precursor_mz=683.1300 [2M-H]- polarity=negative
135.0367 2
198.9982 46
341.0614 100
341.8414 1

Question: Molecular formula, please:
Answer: C14H15FN2O5S
Question: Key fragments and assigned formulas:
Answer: 341.0614 C14H14FN2O5S-; 198.9982 C7H4FN2O2S-
Question: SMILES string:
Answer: N#Cc1ccc(S(=O)(=O)NCC2(C(=O)O)CCOCC2)cc1F
Question: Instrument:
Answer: Bruker timsTOF Pro 2
Question: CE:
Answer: 40 eV
Question: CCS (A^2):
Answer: 238.6
